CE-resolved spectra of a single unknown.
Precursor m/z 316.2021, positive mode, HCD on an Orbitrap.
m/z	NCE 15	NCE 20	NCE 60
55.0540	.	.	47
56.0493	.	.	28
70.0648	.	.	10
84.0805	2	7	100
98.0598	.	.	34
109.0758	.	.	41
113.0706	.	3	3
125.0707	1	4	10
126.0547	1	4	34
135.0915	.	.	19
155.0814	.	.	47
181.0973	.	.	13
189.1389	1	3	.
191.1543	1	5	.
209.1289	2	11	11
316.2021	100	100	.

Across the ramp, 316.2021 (C18H26N3O2+) is the base peak at the low end and 84.0805 (C5H10N+) at the high end.
ADDUCT	[M+H]+
FORMULA	C18H25N3O2
SMILES	C1(N(C)c2ccccc2)CCN(C(=O)C2CCNC(=O)C2)CC1
